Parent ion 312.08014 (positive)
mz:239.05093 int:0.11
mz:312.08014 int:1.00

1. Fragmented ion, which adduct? [M+H]+
2. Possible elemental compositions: C16H13N3O2S (+0.1 ppm), C10H12F3N3O5 (-0.1 ppm), C15H15ClFNO3 (+1.3 ppm), C13H14FN3O3S (-3.6 ppm); 28 CHNOPSFCl formulas within 5 ppm
3. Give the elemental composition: C16H13N3O2S
4. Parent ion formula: C16H14N3O2S+
5. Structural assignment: COC(=O)CSc1cc(C)c(C#N)c2nc3ccccc3n12
6. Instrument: Orbitrap ID-X
7. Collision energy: 20% (normalized)
